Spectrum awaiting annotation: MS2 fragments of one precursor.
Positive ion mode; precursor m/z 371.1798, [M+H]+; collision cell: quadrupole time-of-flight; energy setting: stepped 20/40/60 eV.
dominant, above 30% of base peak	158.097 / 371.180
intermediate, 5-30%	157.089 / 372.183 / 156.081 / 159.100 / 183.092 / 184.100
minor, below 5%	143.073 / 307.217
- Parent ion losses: O2S (sulfur dioxide) to 307.217
- Candidate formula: C21H26N2O2S
- SMILES: Cc1ccc2ncc(CN3C4CC5CCC4(CS3(=O)=O)C5(C)C)cc2c1
